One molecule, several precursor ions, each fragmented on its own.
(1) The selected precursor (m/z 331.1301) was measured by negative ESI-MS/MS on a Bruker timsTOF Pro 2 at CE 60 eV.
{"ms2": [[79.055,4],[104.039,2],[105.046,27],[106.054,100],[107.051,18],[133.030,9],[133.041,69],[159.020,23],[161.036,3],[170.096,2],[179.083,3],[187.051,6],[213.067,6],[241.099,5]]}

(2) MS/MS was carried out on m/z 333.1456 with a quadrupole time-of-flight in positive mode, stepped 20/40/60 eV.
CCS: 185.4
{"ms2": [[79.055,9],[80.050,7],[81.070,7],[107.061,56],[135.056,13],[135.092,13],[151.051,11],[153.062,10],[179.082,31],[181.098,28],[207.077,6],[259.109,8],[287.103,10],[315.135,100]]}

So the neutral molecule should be 332.1374 from 331.1301 as [M-H]-, 332.1383 from 333.1456 as [M+H]+.
1. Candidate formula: C17H20N2O5
2. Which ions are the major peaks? from the [M-H]- precursor, 159.020 C8H3N2O2-, 133.041 C7H5N2O-, 107.051 C7H7O-, 106.054 C6H6N2-, 105.046 C6H5N2-
3. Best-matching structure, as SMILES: CCOC(=O)Nc1ccc(NC(=O)C2CC=CCC2C(=O)O)cc1
